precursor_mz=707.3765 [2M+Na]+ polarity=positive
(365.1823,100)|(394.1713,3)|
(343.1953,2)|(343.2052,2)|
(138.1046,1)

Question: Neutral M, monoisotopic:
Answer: 342.1943
Question: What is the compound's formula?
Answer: C20H26N2O3
Question: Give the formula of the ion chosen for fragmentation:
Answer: C40H52N4NaO6+
Question: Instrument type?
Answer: Bruker timsTOF Pro 2
Question: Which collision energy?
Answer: stepped 20/40/60 eV
Question: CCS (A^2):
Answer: 262.8
